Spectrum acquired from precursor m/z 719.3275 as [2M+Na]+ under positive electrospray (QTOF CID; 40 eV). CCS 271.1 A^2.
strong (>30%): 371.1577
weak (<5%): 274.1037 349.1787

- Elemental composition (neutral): C18H24N2O5
- Major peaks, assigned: 371.1577 C18H24N2NaO5+
